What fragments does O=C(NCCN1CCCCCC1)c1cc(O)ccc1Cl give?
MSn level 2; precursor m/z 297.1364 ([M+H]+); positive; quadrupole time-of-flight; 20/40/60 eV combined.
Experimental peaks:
strong (>30%): 154.9900 198.0323 297.1372
medium (5-30%): 99.0001 100.1128 126.9950
weak (<5%): 72.9849 126.1284
